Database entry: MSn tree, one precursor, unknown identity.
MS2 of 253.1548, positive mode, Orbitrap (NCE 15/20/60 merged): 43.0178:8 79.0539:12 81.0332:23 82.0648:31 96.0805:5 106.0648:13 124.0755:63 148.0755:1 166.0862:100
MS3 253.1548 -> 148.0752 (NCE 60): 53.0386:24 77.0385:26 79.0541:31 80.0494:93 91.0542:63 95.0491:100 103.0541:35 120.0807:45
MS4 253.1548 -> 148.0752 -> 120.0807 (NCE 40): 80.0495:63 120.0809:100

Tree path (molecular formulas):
C13H21N2O3+ -(C4H11NO2)-> C9H10NO+ -(CO)-> C8H10N+
{"adduct": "[M+H]+", "formula": "C13H20N2O3", "smiles": "CC(=O)NCC(c1ccc(C)o1)N1CCOCC1"}
